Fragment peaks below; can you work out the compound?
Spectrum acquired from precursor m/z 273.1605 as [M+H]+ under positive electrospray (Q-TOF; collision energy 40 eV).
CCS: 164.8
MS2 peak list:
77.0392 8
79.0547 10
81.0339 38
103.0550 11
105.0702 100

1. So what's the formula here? C16H20N2O2
2. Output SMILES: O=C(CN(C)C(C)c1ccccc1)NCc1ccco1
3. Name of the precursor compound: N-[(furan-2-yl)methyl]-2-[methyl(1-phenylethyl)amino]acetamide
